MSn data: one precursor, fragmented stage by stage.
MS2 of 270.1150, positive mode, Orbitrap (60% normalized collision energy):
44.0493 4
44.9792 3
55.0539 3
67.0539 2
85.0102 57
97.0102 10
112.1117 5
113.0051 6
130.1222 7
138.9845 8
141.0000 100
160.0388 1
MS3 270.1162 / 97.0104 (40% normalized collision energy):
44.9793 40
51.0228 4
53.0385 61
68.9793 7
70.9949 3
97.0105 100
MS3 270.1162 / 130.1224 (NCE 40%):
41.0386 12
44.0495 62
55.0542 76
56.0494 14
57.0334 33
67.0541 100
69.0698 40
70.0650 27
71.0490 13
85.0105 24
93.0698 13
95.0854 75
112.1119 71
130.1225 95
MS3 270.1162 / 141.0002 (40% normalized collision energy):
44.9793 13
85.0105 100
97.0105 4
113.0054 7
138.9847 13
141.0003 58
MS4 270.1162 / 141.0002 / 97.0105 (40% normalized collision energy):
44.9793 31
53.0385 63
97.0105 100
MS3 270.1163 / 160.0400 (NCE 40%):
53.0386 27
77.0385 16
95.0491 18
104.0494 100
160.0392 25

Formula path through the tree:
C13H20NO3S+, minus C8H15NO3 gives C5H5S+
C13H20NO3S+, minus C6H4O2S gives C7H16NO+
C13H20NO3S+, minus C7H15NO gives C6H5O2S+, minus CO2 gives C5H5S+
Fragmented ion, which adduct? [M+H]+
What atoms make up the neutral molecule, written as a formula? C13H19NO3S
Q: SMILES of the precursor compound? O=C(O)c1sccc1CN1CCCCCC1CO
